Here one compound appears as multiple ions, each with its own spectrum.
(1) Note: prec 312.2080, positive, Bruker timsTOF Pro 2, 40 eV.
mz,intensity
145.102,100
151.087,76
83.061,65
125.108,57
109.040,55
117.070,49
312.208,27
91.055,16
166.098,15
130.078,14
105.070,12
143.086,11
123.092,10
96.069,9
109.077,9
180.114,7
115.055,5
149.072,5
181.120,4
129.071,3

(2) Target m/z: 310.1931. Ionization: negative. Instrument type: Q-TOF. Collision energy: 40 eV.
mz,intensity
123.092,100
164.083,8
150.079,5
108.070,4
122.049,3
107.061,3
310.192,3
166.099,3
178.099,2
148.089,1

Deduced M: 311.2007 from 312.2080 as [M+H]+, 311.2004 from 310.1931 as [M-H]-.
Anyone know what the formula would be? C19H25N3O
Which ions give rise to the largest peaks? from the [M-H]- precursor, 164.083 C8H10N3O-; 150.079 C8H10N2O-; 123.092 C7H11N2-; 122.049 C6H6N2O-; 108.070 C6H8N2-
Known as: 3-methyl-5-(propan-2-yl)-N-[(1,2,3,4-tetrahydronaphthalen-1-yl)methyl]-1H-pyrazole-4-carboxamide
SMILES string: Cc1n[nH]c(C(C)C)c1C(=O)NCC1CCCc2ccccc21
